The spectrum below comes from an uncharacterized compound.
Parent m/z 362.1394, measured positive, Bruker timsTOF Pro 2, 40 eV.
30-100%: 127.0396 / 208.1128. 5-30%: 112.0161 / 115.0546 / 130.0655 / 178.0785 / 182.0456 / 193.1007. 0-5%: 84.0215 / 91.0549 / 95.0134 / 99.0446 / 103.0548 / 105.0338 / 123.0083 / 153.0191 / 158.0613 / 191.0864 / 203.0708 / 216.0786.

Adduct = [M+H]+
Formula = C22H19NO4
Smiles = COc1coc(C(=O)N2CCc3ccccc3C2c2ccccc2)cc1=O
